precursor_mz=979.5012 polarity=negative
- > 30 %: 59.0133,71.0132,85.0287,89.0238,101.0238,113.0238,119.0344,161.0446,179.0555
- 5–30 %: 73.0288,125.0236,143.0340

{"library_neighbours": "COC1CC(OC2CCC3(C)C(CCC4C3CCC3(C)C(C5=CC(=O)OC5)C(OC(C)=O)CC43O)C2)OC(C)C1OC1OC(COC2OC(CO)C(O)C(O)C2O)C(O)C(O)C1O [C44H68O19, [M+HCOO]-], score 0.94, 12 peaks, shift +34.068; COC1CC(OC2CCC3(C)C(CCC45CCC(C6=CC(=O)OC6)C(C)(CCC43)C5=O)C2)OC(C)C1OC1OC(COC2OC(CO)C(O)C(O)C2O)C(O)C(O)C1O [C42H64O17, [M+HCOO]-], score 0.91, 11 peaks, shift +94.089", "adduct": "[M+Cl]-", "neutral_mass": "944.5345", "formula": "C48H80O18", "fragments": "161.0446 C6H9O5-; 119.0344 C4H7O4-; 113.0238 C5H5O3-; 101.0238 C4H5O3-; 89.0238 C3H5O3-; 85.0287 C4H5O2-; 71.0132 C3H3O2-; 59.0133 C2H3O2-", "groups": "alcohol; glycoside", "smiles": "CC1OC(OC2C(COC3OC(CO)C(O)C(O)C3O)OC(OC3CCC4(C)C(CCC5(C)C4CC=C4C6CC(C)(C)CCC6(CO)C(O)CC45C)C3(C)CO)C(O)C2O)C(O)C(O)C1O", "name": "Nepasaikosaponin k", "instrument": "Orbitrap ID-X", "collision_energy": "merged NCE 20/45/60"}
